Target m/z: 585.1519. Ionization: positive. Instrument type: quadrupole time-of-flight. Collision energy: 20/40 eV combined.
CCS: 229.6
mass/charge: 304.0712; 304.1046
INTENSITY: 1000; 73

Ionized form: [2M+Na]+. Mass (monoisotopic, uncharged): 281.0819. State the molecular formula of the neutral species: C14H16ClNO3.
